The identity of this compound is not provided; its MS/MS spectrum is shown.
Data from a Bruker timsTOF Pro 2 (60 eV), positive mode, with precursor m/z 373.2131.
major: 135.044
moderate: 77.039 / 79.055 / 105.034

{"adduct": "[M+H]+", "formula": "C21H28N2O4", "smiles": "C1CN(C)C(=O)CC1C(=O)N(Cc1ccc2c(c1)OCO2)C1CCCCC1"}
